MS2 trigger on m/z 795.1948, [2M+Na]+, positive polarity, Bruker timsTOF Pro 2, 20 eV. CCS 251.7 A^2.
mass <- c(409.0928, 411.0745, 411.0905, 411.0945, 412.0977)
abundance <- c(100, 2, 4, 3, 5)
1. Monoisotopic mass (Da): 386.1024
2. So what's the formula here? C16H17F3N4O2S
3. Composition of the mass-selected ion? C32H34F6N8NaO4S2+
4. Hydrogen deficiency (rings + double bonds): 9
